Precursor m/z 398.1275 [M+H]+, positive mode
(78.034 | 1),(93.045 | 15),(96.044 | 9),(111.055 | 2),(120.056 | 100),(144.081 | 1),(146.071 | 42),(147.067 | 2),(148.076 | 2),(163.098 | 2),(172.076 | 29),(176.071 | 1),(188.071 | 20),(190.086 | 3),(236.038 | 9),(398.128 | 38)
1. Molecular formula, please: C19H19N5O3S
2. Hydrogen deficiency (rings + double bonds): 13
3. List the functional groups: lactam, sulfonamide, benzene ring, pyridine
4. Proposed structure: CC(NS(=O)(=O)c1cc2c3c(c1)CC(=O)N3CCC2)c1nnc2ccccn12
5. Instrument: Orbitrap ID-X
6. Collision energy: NCE 20/45/60 merged
